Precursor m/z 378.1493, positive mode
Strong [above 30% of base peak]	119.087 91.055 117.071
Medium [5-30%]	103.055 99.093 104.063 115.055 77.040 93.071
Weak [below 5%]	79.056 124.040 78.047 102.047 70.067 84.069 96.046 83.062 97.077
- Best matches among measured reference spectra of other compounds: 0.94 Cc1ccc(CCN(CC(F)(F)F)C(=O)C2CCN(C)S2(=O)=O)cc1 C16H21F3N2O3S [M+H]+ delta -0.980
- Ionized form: [M+H]+
- Anyone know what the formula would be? C18H23N3O4S
- Interpreted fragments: 119.087 C9H11+, 117.071 C9H9+, 115.055 C9H7+, 104.063 C8H8+, 103.055 C8H7+, 99.093 C5H11N2+, 91.055 C7H7+, 77.040 C6H5+
- Exam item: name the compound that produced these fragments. 5-({4-[2-(4-methylphenyl)ethyl]piperazin-1-yl}sulfonyl)furan-2-carboxamide
- Can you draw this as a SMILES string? Cc1ccc(CCN2CCN(S(=O)(=O)c3ccc(C(N)=O)o3)CC2)cc1
- Instrument: Bruker timsTOF Pro 2
- CE: 60 eV
- CCS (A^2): 186.3
